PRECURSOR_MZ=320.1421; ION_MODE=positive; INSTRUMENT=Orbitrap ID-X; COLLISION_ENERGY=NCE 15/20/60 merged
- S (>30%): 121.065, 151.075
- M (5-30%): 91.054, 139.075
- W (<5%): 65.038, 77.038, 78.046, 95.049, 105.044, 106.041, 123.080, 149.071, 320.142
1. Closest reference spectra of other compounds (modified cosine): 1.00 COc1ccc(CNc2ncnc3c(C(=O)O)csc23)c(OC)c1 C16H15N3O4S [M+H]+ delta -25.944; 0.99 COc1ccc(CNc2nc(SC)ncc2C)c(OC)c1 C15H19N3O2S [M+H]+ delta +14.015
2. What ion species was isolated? [M+H]+
3. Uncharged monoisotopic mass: 319.1354
4. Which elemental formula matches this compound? C16H21N3O2S
5. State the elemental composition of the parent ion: C16H22N3O2S+
6. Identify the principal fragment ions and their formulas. 151.075 C9H11O2+; 139.075 C8H11O2+; 121.065 C8H9O+; 91.054 C7H7+
7. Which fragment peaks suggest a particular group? 121.065 = methoxybenzyl, 91.054 = benzyl/tropylium
8. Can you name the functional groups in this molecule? methoxy; secondary amine; thioether; benzene ring; pyrimidine
9. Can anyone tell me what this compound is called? N-(2,4-dimethoxybenzyl)-N-[3-(2-pyrimidinylsulfanyl)propyl]amine
10. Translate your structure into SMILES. COc1ccc(CNCCCSc2ncccn2)c(OC)c1
